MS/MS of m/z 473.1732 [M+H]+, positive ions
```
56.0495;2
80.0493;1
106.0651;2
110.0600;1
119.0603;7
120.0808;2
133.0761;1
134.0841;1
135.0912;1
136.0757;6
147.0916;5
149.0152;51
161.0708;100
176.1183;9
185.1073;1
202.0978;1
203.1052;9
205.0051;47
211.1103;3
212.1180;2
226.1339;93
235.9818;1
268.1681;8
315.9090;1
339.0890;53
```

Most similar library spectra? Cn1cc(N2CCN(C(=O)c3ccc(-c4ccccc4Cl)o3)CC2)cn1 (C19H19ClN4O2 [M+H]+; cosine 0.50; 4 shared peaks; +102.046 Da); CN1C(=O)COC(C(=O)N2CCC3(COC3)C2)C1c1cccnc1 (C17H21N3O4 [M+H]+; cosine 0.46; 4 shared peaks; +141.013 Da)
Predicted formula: C27H25ClN4O2
Which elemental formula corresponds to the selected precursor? C27H26ClN4O2+
Fragment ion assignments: 339.0890 C19H16ClN2O2+, 226.1339 C14H16N3+, 211.1103 C13H13N3+, 205.0051 C11H6ClO2+, 176.1183 C10H14N3+, 149.0152 C9H6Cl+, 147.0916 C9H11N2+, 119.0603 C7H7N2+
Chemical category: Benzenoids > Benzene and substituted derivatives > Anilides
Suggested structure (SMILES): O=C(c1ccc(-c2ccc(Cl)cc2)o1)N(Cc1ccccn1)c1ccc(N2CCNCC2)cc1
So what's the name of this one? MK2-IN-1
MS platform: Orbitrap ID-X
Which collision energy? 60% (normalized)
